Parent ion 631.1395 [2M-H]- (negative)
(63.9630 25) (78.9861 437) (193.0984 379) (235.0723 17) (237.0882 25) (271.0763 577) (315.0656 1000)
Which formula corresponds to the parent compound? C12H16N2O6S. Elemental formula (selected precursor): C24H31N4O12S2-. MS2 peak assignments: 315.0656 C12H15N2O6S-; 193.0984 C10H13N2O2-; 78.9861 CH3O2S-. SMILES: CS(=O)(=O)N1CCCC1C(=O)NCc1ccc(C(=O)O)o1. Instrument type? Bruker timsTOF Pro 2. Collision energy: 40 eV. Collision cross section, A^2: 235.3.
